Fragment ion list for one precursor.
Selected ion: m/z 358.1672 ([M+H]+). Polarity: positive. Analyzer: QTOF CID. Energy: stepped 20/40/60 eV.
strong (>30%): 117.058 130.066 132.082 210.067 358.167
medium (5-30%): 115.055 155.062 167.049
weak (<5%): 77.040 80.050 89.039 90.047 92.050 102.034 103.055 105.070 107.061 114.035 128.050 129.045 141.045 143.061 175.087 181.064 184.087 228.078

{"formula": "C21H19N5O", "name": "1-(3-cyanophenyl)-N-[cyclopropyl(pyridin-3-yl)methyl]-5-methyl-1H-pyrazole-3-carboxamide", "smiles": "Cc1cc(C(=O)NC(c2cccnc2)C2CC2)nn1-c1cccc(C#N)c1"}
